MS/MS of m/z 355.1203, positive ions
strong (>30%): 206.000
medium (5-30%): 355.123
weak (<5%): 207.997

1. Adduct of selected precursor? [M+Na]+
2. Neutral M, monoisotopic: 332.1307
3. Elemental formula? C16H20N4O2S
4. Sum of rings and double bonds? 9
5. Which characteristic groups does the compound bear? amide; urea; benzene ring; thiazole
6. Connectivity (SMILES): Cc1cccc(C)c1CN(C)C(=O)NCc1nc(C(N)=O)cs1
7. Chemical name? 2-[({[(2,6-dimethylphenyl)methyl](methyl)carbamoyl}amino)methyl]-1,3-thiazole-4-carboxamide
8. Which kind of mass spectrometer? Bruker timsTOF Pro 2
9. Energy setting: 40 eV
10. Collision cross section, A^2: 172.3
